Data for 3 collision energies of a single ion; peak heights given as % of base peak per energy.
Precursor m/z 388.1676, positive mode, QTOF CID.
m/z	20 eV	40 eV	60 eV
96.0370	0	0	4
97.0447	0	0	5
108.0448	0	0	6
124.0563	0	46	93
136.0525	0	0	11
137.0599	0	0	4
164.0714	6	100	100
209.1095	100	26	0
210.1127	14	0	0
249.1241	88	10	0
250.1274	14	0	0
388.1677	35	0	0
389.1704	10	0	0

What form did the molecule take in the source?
[M+H]+
Identify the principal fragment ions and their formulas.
209.1095 C11H14FN2O+, 124.0563 C7H7FN+
Formula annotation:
C20H22FN3O4
In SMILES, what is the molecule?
CCN(CC(=O)Nc1ccc(F)cc1)CC(=O)Nc1ccc2c(c1)OCCO2
